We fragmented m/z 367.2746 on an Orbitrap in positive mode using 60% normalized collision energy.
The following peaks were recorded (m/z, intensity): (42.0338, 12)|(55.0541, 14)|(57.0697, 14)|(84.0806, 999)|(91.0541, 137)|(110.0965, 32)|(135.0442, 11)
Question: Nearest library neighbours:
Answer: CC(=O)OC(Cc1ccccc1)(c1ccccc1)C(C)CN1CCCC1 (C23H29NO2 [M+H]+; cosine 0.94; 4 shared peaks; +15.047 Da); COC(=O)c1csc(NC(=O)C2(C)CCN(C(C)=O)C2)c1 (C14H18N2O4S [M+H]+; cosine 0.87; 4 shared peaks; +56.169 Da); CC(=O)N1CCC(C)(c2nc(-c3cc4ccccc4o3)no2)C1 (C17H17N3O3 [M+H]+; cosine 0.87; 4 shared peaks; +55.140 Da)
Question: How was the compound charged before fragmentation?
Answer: [M+H]+
Question: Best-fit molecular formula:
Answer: C24H34N2O
Question: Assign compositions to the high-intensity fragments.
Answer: 110.0965 C7H12N+, 91.0541 C7H7+, 84.0806 C5H10N+
Question: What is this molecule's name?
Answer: bepridil
Question: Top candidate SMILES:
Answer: CC(C)COCC(CN(Cc1ccccc1)c1ccccc1)N1CCCC1
